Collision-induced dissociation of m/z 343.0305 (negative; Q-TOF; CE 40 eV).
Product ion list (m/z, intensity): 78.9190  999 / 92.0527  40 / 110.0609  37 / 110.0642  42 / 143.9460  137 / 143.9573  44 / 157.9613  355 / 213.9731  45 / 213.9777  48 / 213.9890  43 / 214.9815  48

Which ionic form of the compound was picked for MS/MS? [M-H]-
Predicted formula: C13H17BrN2O4
Best-matching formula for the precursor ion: C13H16BrN2O4-
Main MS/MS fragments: 214.9815 C7H8BrN2O-, 213.9777 C7H7BrN2O-, 157.9613 C5H5BrN-, 143.9460 C4H3BrN-, 78.9190 Br-
Are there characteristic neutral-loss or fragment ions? 78.9190 = bromide
IHD? 6
Structural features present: carboxylic acid, amide, aryl bromide
Give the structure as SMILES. Cn1cc(Br)cc1C(=O)N(CC(=O)O)C1CCOCC1
